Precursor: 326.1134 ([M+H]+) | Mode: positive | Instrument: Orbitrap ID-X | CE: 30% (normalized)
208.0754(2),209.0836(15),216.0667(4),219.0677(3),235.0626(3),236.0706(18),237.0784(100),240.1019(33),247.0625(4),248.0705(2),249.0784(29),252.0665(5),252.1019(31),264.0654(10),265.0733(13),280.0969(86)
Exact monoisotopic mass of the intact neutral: 325.1063. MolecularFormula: C17H15N3O4. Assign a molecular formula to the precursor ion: C17H16N3O4+. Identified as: 1-(3,4-dimethoxyphenyl)-5-phenyl-1H-1,2,3-triazole-4-carboxylic acid. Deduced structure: COc1ccc(-n2nnc(C(=O)O)c2-c2ccccc2)cc1OC.
